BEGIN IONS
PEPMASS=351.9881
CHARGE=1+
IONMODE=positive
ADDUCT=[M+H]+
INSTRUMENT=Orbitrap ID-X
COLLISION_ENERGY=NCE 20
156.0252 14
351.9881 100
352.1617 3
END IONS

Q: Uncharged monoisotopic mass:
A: 350.9819
Q: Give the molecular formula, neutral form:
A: C14H8BrF2N3O
Q: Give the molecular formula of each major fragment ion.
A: 156.0252 C7H4F2NO+
Q: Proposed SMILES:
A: Nc1ccc(F)c(C(=O)c2c[nH]c3ncc(Br)cc23)c1F
